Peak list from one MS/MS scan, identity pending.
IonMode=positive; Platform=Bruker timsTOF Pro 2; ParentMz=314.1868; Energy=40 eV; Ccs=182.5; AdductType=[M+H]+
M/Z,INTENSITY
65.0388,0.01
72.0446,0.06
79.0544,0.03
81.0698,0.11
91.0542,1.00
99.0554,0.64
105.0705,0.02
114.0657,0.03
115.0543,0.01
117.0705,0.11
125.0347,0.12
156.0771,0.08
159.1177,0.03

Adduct [M+H]+ -> M = 314.1868 - 1.0073 = 313.1795 Da
Against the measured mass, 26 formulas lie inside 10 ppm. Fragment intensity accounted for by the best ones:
C18H23N3O2 +1.6 ppm, 99%
C15H24FN3O3 -2.1 ppm, 98%
C13H24ClN7 +4.3 ppm, 68%
C11H20FN9O +6.5 ppm, 91%
C15H27N3O2S -9.2 ppm, 98%
Tied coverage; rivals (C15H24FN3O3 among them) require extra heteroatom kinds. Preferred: C18H23N3O2, +1.6 ppm, RDBE 9.
Fragment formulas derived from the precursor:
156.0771 C6H10N3O2+, loss of C12H14
125.0347 C5H5N2O2+, loss of C13H19N
117.0705 C9H9+, loss of C9H15N3O2
99.0554 C4H7N2O+, loss of C14H17NO
91.0542 C7H7+, loss of C11H17N3O2; benzyl/tropylium
81.0698 C6H9+, loss of C12H15N3O2
72.0446 C3H6NO+, loss of C15H18N2O
Fragment-to-structure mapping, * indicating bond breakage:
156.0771 *N(C)C(=O)Nc1cc(C)on1
125.0347 *C(=O)Nc1cc(C)on1
99.0554 *Nc1cc(C)on1
91.0542 *C(*)c1ccccc1
All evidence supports C18H23N3O2 with the connectivity Cc1cc(NC(=O)N(C)C2CCC(c3ccccc3)CC2)no1.
Any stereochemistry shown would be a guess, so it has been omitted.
